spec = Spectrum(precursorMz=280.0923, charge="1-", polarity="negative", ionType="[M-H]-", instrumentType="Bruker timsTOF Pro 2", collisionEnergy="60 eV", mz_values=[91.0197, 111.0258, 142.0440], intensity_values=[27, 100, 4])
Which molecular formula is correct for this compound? C13H16FN3OS. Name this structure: 3-{[2-(4-fluorophenoxy)ethyl]sulfanyl}-5-(propan-2-yl)-4H-1,2,4-triazole. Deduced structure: CC(C)c1nnc(SCCOc2ccc(F)cc2)[nH]1.
